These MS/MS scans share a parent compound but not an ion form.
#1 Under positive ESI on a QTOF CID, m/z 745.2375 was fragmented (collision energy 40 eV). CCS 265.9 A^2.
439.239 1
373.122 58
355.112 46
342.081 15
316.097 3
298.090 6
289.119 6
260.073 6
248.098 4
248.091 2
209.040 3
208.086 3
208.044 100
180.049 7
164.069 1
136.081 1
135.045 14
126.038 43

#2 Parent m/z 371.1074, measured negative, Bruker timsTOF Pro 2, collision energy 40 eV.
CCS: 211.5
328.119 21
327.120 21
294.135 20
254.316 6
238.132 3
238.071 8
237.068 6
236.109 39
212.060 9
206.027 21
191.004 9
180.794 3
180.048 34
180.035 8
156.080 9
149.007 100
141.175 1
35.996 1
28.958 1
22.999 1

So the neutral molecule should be 372.1151 from 745.2375 as [2M+H]+; 372.1147 from 371.1074 as [M-H]-.
FORMULA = C19H20N2O4S
FRAGMENTS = from the [2M+H]+ precursor, 342.081 C18H16NO4S+, 208.044 C10H10NO2S+, 180.049 C9H10NOS+, 135.045 C8H7O2+, 126.038 C6H8NS+
SMILES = s1cccc1C1C(C(=O)N(C)Cc2ccc(C(=O)O)cc2)CC(=O)N1C
